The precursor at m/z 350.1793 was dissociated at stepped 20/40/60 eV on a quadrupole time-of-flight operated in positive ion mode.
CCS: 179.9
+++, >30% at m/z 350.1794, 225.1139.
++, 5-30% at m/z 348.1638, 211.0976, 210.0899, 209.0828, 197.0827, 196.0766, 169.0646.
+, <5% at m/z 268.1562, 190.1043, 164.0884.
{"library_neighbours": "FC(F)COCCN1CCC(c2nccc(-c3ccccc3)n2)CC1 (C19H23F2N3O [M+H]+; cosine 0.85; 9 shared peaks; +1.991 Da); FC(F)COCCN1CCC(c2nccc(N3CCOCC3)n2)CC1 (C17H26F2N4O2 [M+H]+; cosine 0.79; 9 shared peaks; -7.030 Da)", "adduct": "[M+H]+", "formula": "C17H21F2N5O", "rdbe": "9", "smiles": "FC(F)COCCN1CCC(c2nccc(-c3cncnc3)n2)CC1"}
